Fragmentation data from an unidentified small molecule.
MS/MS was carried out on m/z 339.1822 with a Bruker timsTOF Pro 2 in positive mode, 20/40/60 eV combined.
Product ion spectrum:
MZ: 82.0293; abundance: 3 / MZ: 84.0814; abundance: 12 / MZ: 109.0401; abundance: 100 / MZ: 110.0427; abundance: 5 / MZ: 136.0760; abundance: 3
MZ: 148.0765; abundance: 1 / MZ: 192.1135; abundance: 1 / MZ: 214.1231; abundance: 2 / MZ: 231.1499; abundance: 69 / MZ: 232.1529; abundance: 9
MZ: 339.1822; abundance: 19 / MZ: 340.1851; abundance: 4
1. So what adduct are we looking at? [M+H]+
2. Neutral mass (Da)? 338.1743
3. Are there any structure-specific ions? 84.0814 = tetrahydropyridinium (piperidine type)
4. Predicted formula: C19H22N4O2
5. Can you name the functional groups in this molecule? amide; methoxy; benzene ring; indole; piperidine; pyrazole
6. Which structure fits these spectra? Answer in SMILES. COc1ccc2[nH]cc(C3CCN(C(=O)c4cn[nH]c4C)CC3)c2c1
